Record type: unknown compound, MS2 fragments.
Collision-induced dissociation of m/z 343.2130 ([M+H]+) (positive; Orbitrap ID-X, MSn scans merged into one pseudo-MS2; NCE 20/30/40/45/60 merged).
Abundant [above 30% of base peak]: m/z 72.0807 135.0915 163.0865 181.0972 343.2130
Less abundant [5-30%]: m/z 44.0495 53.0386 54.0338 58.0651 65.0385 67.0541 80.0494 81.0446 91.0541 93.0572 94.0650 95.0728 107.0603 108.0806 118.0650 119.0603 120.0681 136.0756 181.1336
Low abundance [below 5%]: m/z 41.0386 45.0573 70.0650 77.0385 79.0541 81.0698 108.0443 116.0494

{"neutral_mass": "342.2056", "precursor_ion": "C19H27N4O2+", "fragments": "181.1336 C10H17N2O+; 163.0865 C9H11N2O+; 135.0915 C8H11N2+; 72.0807 C4H10N+; 44.0495 C2H6N+", "diagnostic_ions": "58.0651 = dimethyliminium", "formula": "C19H26N4O2", "rdbe": "9", "groups": "amide, tertiary amine, benzene ring, pyrazole", "smiles": "CN(C)CCOc1ccc(NC(=O)c2n[nH]c3c2CCCCC3)cc1"}
